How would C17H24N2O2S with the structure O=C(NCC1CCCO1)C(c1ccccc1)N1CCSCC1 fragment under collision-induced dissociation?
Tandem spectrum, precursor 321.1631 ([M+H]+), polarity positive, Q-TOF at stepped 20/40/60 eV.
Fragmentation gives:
strong, over 30%: [192.085,321.164]
medium, 5 to 30%: [83.049,91.055,100.076,136.022,164.053,190.123,194.082,218.118]
weak, up to 5%: [85.065,104.051,105.070,106.065,109.011]
